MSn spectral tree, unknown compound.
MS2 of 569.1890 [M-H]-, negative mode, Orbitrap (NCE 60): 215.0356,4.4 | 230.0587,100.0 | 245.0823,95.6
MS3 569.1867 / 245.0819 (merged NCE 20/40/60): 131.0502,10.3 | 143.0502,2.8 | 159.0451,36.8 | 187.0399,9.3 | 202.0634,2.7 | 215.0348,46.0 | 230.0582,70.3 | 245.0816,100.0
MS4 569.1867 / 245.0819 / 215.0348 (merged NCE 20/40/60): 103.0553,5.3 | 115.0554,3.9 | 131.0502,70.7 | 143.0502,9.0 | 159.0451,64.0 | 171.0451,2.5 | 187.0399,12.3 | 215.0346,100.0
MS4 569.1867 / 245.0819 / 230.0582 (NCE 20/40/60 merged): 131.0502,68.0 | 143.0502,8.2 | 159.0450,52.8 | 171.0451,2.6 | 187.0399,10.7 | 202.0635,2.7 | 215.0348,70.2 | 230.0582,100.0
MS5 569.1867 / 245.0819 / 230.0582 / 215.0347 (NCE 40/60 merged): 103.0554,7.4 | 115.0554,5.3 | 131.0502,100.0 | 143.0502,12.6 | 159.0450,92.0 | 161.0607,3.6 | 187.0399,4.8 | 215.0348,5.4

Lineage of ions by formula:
C26H33O14-, minus C12H20O10 gives C14H13O4-, minus C2H6 gives C12H7O4-
C26H33O14-, minus C12H20O10 gives C14H13O4-, minus CH3 gives C13H10O4-, minus CH3 gives C12H7O4-
Suggest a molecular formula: C26H34O14. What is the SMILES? COc1cc(OC2OC(COC3OC(CO)C(O)C(O)C3O)C(O)C(O)C2O)c2c(O)c(C(C)=O)c(C)cc2c1. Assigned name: Torachrysone gentiobioside.
